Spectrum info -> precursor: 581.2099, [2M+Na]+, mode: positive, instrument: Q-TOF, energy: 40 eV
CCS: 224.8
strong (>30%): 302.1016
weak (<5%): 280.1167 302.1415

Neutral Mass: 279.1107
Formula: C14H17NO5
